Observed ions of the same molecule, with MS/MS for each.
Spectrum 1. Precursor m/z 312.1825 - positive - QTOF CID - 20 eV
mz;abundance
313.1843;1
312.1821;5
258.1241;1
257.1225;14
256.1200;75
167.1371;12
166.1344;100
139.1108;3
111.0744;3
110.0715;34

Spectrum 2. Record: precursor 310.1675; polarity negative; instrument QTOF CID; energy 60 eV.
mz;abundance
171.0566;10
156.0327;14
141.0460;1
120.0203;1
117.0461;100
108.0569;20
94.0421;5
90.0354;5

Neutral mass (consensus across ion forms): 311.1752 from 312.1825 as [M+H]+, 311.1748 from 310.1675 as [M-H]-
1. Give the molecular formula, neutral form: C17H21N5O
2. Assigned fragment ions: from the [M+H]+ precursor, 256.1200 C13H14N5O+; 166.1344 C9H16N3+; 110.0715 C5H8N3+
3. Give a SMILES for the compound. CC(Nc1cnn(C(C)(C)C)c1)C(=O)Nc1cccc(C#N)c1
4. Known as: 2-[(1-tert-butyl-1H-pyrazol-4-yl)amino]-N-(3-cyanophenyl)propanamide
